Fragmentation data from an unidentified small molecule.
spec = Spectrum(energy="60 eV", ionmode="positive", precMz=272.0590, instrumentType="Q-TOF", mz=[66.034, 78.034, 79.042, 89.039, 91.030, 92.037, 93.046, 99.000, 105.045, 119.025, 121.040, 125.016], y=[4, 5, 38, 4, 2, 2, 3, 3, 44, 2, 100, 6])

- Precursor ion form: [M+H]+
- Molecular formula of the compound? C14H10ClN3O
- Functional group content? benzene ring; pyridine; aryl chloride
- Propose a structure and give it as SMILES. Cc1ccc(-c2nc(-c3ccncc3)no2)cc1Cl
